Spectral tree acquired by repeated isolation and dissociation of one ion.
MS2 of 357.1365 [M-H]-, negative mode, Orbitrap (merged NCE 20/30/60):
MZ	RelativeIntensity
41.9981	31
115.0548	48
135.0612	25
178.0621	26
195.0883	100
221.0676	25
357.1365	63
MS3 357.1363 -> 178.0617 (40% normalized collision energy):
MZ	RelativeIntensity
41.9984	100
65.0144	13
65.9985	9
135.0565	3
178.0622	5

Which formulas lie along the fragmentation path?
C18H18FN4O3- -(C10H10FNO)-> C8H8N3O2-
Predicted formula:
C18H19FN4O3
Annotation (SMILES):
O=C(CC=Cc1ccccc1F)NC1CCN(c2cc(=O)[nH]c(=O)[nH]2)C1
